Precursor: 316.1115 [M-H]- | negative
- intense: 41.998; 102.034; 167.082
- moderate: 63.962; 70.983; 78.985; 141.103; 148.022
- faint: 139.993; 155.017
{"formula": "C16H19N3O2S", "precursor_ion": "C16H18N3O2S-", "fragments": "167.082 C8H11N2O2-; 148.022 C8H6NS-; 41.998 CNO-", "groups": "amide, benzene ring", "smiles": "NC(=O)C1CCCCC1NC(=O)Cc1nsc2ccccc12", "instrument": "Orbitrap ID-X", "collision_energy": "NCE 60"}
